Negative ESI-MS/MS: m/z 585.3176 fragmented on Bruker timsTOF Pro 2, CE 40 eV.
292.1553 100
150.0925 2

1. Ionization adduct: [2M-H]-
2. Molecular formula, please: C16H23NO4
3. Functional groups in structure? carboxylic acid, amide
4. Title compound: rac-2-{4-[(1R,2R,4R)-bicyclo[2.2.2]oct-5-ene-2-amido]oxan-4-yl}acetic acid
5. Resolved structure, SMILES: O=C(O)CC1(NC(=O)C2CC3C=CC2CC3)CCOCC1
